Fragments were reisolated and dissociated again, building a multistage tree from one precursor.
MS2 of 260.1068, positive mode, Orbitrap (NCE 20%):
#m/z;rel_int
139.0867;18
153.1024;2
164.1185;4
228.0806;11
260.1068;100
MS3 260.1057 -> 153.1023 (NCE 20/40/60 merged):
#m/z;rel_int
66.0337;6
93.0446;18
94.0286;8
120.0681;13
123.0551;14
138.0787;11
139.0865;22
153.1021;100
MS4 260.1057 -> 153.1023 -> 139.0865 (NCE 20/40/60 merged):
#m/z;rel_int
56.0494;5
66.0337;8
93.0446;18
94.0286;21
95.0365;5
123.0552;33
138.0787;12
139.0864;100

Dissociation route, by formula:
C10H18N3O3S+ -(C2H5NO2S)-> C8H13N2O+ -(CH2)-> C7H11N2O+
What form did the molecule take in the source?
[M+H]+
Molecular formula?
C10H17N3O3S
What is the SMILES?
CCNS(=O)(=O)c1cc(NCCOC)ccn1
Compound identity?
N-ethyl-4-[(2-methoxyethyl)amino]pyridine-2-sulfonamide
